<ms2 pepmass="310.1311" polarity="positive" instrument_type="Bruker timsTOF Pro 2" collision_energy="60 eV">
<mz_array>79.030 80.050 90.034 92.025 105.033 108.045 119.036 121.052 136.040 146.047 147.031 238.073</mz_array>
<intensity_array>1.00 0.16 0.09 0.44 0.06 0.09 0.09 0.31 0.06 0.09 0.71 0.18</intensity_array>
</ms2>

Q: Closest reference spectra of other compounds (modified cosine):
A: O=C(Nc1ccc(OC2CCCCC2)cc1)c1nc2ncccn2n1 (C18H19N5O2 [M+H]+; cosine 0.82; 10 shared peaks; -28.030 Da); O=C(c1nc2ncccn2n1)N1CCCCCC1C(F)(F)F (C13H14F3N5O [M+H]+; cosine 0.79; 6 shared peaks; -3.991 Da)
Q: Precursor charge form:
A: [M+H]+
Q: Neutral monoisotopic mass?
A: 309.1226
Q: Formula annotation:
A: C16H15N5O2
Q: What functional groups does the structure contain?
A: amide, benzene ring, pyrimidine
Q: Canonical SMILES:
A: O=C(Nc1ccccc1OCC1CC1)c1nc2ncccn2n1
Q: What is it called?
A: N-[2-(cyclopropylmethoxy)phenyl]-[1,2,4]triazolo[1,5-a]pyrimidine-2-carboxamide
